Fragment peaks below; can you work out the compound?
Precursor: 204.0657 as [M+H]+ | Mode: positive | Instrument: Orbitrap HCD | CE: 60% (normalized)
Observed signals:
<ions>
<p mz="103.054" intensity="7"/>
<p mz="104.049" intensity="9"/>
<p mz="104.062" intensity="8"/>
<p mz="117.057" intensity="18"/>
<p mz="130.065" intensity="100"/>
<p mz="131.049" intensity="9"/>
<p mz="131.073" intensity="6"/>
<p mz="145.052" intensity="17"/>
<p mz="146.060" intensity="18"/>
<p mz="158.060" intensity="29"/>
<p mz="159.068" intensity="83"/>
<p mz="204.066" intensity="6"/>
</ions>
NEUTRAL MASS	203.0582
PRECURSOR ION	C11H10NO3+
FRAGMENTS	159.068 C10H9NO+, 158.060 C10H8NO+, 130.065 C9H8N+
NEUTRAL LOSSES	CH2O2 (formic acid (or H2O + CO)) to 158.060
FORMULA	C11H9NO3
RDBE	8
CLASS	Quinolines and derivatives
GROUPS	carboxylic acid, benzene ring, pyridine
SMILES	c1ccc2c(c1)c(=O)ccn2CC(=O)O
